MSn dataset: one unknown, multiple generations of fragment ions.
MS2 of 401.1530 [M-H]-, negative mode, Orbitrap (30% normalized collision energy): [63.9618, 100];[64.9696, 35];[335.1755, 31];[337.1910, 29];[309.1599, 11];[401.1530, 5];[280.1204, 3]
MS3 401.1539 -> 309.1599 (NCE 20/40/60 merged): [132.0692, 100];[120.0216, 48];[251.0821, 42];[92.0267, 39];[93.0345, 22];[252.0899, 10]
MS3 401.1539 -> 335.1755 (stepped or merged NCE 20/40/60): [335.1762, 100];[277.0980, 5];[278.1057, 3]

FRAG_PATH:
C21H25N2O4S- -(C2H4O2S)-> C19H21N2O2-
C21H25N2O4S- -(H2O2S)-> C21H23N2O2-
Q: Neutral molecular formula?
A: C21H26N2O4S
Q: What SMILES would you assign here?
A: CCCCOc1ccc(C(=O)Nc2ccc(N3CCCCS3(=O)=O)cc2)cc1
